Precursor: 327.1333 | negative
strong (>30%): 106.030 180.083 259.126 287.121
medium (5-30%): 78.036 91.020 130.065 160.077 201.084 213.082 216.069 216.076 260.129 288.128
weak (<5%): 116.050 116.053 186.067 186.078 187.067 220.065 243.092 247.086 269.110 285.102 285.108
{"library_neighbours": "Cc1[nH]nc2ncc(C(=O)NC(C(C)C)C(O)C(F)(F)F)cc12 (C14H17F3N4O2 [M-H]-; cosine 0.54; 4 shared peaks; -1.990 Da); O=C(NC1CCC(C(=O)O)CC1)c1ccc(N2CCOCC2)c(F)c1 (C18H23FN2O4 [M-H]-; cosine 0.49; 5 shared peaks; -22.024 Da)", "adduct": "[M-H]-", "candidate_formulas": "C9H19F3N8S (+0.1 ppm), C13H29ClN2OS2 (-1.2 ppm), C16H19F3N2O2 (+2.2 ppm), C14H30ClO2PS (+4.0 ppm), C19H16N6 (-9.3 ppm); 49 CHNOPSFCl formulas within 10 ppm", "formula": "C16H19F3N2O2", "fragments": "287.121 C16H16FN2O2-; 180.083 C10H11FNO-; 106.030 C6H4NO-", "smiles": "N1(c2ccc(C(=O)NCC3CC(F)(F)C3)cc2F)CCOCC1", "name": "N-[(3,3-difluorocyclobutyl)methyl]-3-fluoro-4-(morpholin-4-yl)benzamide", "instrument": "Bruker timsTOF Pro 2", "collision_energy": "40 eV", "ccs": "182.2"}
